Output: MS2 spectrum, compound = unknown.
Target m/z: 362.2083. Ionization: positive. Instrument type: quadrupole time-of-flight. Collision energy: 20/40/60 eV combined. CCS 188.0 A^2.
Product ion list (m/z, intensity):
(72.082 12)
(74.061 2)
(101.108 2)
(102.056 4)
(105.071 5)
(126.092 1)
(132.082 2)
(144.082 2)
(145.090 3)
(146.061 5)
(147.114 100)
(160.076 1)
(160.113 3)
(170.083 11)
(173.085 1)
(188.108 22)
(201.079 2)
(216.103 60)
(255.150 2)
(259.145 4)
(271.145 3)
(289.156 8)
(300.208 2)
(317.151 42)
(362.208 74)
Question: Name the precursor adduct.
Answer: [M+H]+
Question: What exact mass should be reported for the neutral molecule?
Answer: 361.2002
Question: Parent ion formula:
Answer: C19H28N3O4+
Question: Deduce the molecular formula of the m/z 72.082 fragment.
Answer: C4H10N+
Question: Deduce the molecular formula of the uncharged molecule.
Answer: C19H27N3O4
Question: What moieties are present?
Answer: carboxylic acid; amide; lactam; tertiary amine; benzene ring
Question: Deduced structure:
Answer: Cc1ccc(N2CCC(C(=O)N(CCN(C)C)CC(=O)O)C2=O)cc1C
